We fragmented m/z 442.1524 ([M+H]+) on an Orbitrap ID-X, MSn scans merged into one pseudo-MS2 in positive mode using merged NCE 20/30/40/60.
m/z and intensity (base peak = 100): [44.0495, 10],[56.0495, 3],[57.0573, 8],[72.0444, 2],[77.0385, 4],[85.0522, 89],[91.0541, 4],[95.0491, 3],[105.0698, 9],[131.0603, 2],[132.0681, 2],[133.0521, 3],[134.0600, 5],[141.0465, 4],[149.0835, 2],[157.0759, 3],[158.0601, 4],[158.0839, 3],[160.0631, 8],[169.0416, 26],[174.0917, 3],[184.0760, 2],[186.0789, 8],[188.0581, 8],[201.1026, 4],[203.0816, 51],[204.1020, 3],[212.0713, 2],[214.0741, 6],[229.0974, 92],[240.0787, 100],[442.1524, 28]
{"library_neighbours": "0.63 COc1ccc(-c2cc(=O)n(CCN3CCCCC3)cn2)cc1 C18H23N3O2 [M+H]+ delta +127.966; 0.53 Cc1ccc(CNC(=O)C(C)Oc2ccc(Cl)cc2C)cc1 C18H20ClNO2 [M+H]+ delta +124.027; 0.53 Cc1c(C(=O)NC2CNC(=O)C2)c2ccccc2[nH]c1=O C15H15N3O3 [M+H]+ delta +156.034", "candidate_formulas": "C20H26F2N3O2PS (0.0 ppm), C10H24F4N9O2PS (+0.9 ppm), C23H24ClN3O4 (-0.9 ppm), C13H28Cl2F3N7S (-1.1 ppm), C14H26F3NO11 (-1.5 ppm); 106 CHNOPSFCl formulas within 5 ppm", "formula": "C23H24ClN3O4", "precursor_ion": "C23H25ClN3O4+", "diagnostic_ions": "77.0385 = phenyl", "groups": "amide, methoxy, benzene ring, aryl chloride", "smiles": "COc1ccc(-c2ccc(=O)n(CCNC(=O)COc3cc(C)c(Cl)c(C)c3)n2)cc1"}
